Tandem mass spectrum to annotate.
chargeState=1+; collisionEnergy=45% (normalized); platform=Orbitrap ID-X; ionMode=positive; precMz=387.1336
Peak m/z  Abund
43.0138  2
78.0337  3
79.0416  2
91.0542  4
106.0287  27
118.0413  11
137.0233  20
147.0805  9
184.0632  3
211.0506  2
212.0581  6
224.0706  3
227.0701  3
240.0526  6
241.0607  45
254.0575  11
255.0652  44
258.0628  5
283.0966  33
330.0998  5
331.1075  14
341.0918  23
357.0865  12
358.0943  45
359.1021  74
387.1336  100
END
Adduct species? [M+H]+
Precursor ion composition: C23H19N2O4+
The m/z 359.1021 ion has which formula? C21H15N2O4+
What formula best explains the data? C23H18N2O4
To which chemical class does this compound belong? Phenylpropanoids and polyketides / Flavonoids
2D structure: CCOc1ccccc1-c1cc(=O)c2ccc(NC(=O)c3ccncc3)cc2o1
